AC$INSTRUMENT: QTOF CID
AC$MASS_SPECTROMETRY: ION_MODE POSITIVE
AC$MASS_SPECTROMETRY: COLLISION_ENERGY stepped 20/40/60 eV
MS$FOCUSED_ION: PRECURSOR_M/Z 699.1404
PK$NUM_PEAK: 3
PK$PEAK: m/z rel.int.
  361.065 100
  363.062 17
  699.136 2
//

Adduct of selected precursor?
[2M+Na]+
Exact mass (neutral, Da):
338.0759
Provide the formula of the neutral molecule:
C15H18N2O3S2
